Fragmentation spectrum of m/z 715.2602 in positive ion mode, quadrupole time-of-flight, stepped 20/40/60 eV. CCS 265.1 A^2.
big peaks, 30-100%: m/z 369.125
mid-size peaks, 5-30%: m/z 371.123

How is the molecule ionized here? [2M+Na]+. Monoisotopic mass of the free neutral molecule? 346.1351. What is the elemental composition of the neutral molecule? C18H22N2O3S. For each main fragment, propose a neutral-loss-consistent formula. 369.125 C18H22N2NaO3S+.
